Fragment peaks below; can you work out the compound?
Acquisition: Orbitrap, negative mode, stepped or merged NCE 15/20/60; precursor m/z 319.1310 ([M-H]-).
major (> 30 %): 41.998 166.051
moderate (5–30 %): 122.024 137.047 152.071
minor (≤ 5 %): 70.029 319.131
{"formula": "C16H20N2O5", "smiles": "O(C)c1c(NC(=O)NCC(C)(O)c2ccco2)cccc1OC"}
